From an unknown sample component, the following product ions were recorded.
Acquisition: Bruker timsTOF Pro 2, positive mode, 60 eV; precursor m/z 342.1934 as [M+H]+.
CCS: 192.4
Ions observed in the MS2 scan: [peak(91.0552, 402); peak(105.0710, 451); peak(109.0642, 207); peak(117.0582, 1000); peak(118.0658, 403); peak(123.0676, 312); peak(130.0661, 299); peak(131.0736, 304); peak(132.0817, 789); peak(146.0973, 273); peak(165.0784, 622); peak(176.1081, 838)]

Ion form [M+H]+; neutral M computed as 342.1934 - 1.0073 = 341.1861.
Formula: C18H23N5O2, +2.8 ppm, RDBE 10 (one of 32 candidates at 10 ppm).
Working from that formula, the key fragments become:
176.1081 C11H14NO+, loss of C7H10N4O
165.0784 C7H9N4O+, loss of C11H15NO
132.0817 C9H10N+, loss of C9H14N4O2
118.0658 C8H8N+, loss of C10H16N4O2
117.0582 C8H7N+, loss of C10H17N4O2
Substructure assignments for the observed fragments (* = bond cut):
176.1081 *c1ccc(C)c(N2CCOCC2)c1
165.0784 *C(=O)Nc1cncnc1N(C)C
Result: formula C18H23N5O2, SMILES Cc1ccc(C(=O)Nc2cncnc2N(C)C)cc1N1CCOCC1
